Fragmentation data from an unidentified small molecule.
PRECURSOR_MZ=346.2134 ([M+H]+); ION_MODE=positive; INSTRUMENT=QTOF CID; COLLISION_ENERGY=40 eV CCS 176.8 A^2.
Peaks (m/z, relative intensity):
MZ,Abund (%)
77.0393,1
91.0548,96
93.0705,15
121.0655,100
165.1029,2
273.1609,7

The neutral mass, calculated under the [M+H]+ assumption, is 346.2134 - 1.0073 = 345.2061 Da.
Neutral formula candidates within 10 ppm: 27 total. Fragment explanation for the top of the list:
C12H27N9OS +0.6 ppm, 100%
C16H28FN3O4 -0.8 ppm, 100%
C17H32NO4P -2.2 ppm, 100%
C19H27N3O3 +2.6 ppm, 100%
Coverage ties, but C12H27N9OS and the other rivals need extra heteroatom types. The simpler C19H27N3O3 is right (+2.6 ppm; RDBE 8).
Interpreting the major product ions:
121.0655 C8H9O+, loss of C11H19N3O2
93.0705 C7H9+, loss of C12H19N3O3
91.0548 C7H7+, loss of C12H21N3O3; benzyl/tropylium
Fragment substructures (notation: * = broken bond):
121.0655 *Cc1ccccc1OC
93.0705 *Cc1ccccc1*
91.0548 *Cc1ccccc1*
Everything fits COc1ccccc1CN(CCO)CC1CCOC1c1ccnn1C, a C19H27N3O3 molecule.
